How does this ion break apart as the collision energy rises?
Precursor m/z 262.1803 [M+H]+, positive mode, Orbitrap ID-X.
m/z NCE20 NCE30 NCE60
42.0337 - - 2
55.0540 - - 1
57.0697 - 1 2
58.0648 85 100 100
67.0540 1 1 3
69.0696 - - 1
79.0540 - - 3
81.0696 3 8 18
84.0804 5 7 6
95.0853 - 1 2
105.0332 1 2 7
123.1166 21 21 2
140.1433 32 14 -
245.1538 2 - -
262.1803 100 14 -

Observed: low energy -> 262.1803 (C16H24NO2+) base peak; high energy -> 58.0648 (C3H8N+) base peak.
Formula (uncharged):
C16H23NO2
Proposed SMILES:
CC1(C)CC(OC(=O)c2ccccc2)CC(C)(C)N1
